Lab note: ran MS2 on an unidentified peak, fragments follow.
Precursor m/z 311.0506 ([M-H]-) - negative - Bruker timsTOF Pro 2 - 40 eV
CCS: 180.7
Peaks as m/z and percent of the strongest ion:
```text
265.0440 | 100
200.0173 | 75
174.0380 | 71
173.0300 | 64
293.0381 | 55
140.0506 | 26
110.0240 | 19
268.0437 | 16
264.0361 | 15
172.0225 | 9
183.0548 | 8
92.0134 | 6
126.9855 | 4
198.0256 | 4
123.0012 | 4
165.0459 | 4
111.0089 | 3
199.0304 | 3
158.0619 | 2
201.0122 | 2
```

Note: [M-H]- assumed; M = 311.0506 + 1.0073 = 312.0579 Da.
Accurate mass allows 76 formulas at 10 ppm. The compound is C16H12N2O3S (+3.2 ppm, 12 rings plus double bonds).
Working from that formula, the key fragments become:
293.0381 C16H9N2O2S-, loss of water (H2O)
268.0437 C15H10NO2S-, loss of isocyanic acid (CHNO)
265.0440 C15H9N2OS-, loss of CH2O2
200.0173 C11H6NOS-, loss of C5H5NO2
174.0380 C10H8NS-, loss of C6H3NO3
172.0225 C10H6NS-, loss of C6H5NO3
110.0240 C5H4NO2-, loss of C11H7NOS
So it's NC(=O)c1cc(-c2ccccc2)sc1NC(=O)c1ccoc1, which fits C16H12N2O3S.
